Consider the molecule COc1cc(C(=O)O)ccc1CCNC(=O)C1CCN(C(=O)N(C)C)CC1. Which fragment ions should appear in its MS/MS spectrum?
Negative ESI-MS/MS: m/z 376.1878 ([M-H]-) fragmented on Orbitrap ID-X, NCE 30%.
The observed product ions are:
strong (>30%): 376.186 110.060 41.998 118.065 332.196 300.170 106.042
medium (5-30%): 244.133 155.118 87.056 198.123 121.065 165.054 192.102 212.107
